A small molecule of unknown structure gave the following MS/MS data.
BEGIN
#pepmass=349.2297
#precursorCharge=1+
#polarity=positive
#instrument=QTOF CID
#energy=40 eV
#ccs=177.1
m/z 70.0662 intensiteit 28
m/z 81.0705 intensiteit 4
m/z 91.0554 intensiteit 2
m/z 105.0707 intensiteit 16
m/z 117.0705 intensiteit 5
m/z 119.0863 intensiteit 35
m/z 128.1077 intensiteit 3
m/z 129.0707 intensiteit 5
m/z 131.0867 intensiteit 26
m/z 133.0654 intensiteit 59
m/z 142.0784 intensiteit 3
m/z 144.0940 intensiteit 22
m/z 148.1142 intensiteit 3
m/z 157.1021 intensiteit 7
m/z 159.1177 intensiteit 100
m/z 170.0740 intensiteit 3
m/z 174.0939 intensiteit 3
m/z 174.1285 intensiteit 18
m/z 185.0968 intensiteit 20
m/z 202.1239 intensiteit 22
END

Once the [M+H]+ adduct is accounted for, M = 349.2297 - 1.0073 = 348.2224 Da.
21 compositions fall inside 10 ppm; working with C20H29FN2O2 (+3.2 ppm; RDBE 7).
Annotated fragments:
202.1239 C10H17FNO2+, loss of C10H13N
144.0940 C8H13FO+, loss of C12H17N2O
131.0867 C7H12FO+, loss of C13H18N2O
119.0863 C6H12FO+, loss of C14H18N2O
117.0705 C6H10FO+, loss of C14H20N2O
105.0707 C5H10FO+, loss of C15H20N2O
70.0662 C4H8N+, loss of C16H22FNO2; pyrrolinium (proline/pyrrolidine immonium)
Substructure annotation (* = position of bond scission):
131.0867 *CC1(CF)CCOCC1
119.0863 *C1(CF)CCOCC1
117.0705 *C1(CF)CCOCC1
70.0662 *C1CCCN1*
What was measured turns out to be Cc1cccc(C)c1C1CCCN1C(=O)NCC1(CF)CCOCC1, i.e. C20H29FN2O2.
